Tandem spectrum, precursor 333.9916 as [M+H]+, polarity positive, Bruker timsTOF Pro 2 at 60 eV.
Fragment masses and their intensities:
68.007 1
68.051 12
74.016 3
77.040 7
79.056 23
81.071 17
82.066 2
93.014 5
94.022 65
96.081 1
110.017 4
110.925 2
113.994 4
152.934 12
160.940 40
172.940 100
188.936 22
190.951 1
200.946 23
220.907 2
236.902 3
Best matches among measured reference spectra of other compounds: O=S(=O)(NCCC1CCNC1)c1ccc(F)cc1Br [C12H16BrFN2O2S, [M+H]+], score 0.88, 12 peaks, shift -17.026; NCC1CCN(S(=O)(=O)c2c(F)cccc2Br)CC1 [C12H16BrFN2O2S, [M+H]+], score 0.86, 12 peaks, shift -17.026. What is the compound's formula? C12H13BrFNO2S. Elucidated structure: O=S(=O)(c1c(F)cccc1Br)N1CC2CCC1C2.
